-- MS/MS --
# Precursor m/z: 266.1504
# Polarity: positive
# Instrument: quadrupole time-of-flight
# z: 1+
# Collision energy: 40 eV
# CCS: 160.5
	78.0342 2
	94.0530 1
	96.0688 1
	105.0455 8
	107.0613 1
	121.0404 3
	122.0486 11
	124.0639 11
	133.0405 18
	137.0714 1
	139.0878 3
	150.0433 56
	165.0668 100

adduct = [M+H]+
formula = C13H19N3O3
smiles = COc1ccc(NC(=O)NCC2CCCO2)c(C)n1
